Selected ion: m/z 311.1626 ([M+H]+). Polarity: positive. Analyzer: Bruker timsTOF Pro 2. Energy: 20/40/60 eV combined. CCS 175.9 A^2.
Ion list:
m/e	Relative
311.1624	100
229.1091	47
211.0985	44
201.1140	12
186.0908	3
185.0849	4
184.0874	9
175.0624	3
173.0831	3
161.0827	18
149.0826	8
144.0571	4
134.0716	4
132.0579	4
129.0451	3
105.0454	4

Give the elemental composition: C16H18N6O
Which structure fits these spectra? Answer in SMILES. Cc1nnc(N2CCC(c3nc(C4CC4)no3)C2)c(C#N)c1C
